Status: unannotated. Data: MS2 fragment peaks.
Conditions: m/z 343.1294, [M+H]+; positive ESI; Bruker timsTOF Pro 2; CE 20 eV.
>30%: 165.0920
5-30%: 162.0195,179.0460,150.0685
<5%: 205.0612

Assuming [M+H]+, what neutral mass results? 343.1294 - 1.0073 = 342.1221 Da.
Accurate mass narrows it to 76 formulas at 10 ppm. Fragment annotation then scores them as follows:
C9H20F2N8S2 +0.2 ppm, 100%
C11H18N8O3S -0.4 ppm, 100%
C18H18N2O5 +1.6 ppm, 100%
Fragment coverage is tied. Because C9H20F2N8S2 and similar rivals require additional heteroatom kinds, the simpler C18H18N2O5 is chosen (+1.6 ppm; RDBE 11).
Interpretation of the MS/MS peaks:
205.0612 C10H9N2O3+, loss of C8H10O2
179.0460 C8H7N2O3+, loss of C10H12O2
165.0920 C10H13O2+, loss of C8H6N2O3
162.0195 C8H4NO3+, loss of C10H15NO2
150.0685 C9H10O2+, loss of C9H9N2O3
Bond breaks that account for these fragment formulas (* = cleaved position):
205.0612 *C(C)NC(=O)c1ncoc1-c1ccco1
179.0460 *NC(=O)c1ncoc1-c1ccco1
165.0920 *C(C)c1cc(OC)ccc1OC
162.0195 *C(=O)c1ncoc1-c1ccco1
Compound: N-[1-(2,5-dimethoxyphenyl)ethyl]-5-(furan-2-yl)-1,3-oxazole-4-carboxamide. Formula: C18H18N2O5. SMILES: COc1ccc(OC)c(C(C)NC(=O)c2ncoc2-c2ccco2)c1.
